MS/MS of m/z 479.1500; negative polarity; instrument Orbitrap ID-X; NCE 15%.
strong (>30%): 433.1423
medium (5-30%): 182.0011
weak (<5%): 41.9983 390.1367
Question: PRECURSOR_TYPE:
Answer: [M+HCOO]-
Question: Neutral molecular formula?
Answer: C21H24ClFN4O3
Question: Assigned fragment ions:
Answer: 182.0011 C8H5ClNO2-; 41.9983 CNO-
Question: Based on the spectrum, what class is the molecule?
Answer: Benzenoids > Benzene and substituted derivatives > N-phenylureas
Question: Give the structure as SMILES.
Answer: C1CN(Cc2ccc(F)cc2)CC(C)N1C(=O)COc1ccc(Cl)cc1NC(N)=O
